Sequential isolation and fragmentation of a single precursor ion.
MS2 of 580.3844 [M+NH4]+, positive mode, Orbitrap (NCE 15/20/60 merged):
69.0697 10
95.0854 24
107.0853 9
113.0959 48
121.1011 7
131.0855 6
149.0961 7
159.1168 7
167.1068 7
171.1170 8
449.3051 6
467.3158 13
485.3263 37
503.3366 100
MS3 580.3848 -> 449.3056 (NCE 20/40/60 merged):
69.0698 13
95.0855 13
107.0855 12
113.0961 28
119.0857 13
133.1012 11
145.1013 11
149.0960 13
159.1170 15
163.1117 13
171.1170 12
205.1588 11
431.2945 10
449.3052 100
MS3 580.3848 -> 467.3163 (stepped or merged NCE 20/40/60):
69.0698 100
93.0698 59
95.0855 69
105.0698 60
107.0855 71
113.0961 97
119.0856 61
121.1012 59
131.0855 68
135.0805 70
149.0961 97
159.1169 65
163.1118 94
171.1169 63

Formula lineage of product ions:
C32H54NO8+ -(C2H13NO5)-> C30H41O3+
C32H54NO8+ -(C2H11NO4)-> C30H43O4+
MolecularFormula:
C32H50O8
Origin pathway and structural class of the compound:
Terpenoids; Triterpenoids
Candidate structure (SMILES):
CC1(C)C2=CCC3C(C)(C(=O)CC4(C)C(C(C)(O)C(=O)CCC(C)(C)OC(C)=O)C(O)CC34C)C2CC(O)C1O
Common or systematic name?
Cucurbitacin IIa
